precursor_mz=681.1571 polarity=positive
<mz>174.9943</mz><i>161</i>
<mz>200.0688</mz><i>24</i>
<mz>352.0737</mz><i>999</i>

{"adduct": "[2M+Na]+", "neutral_mass": "329.0834", "formula": "C16H15N3O3S", "precursor_ion": "C32H30N6NaO6S2+", "smiles": "CC(C)Oc1ccc(-c2nonc2NC(=O)c2cccs2)cc1", "instrument": "Bruker timsTOF Pro 2", "collision_energy": "20/40/60 eV combined", "ccs": "281.1"}
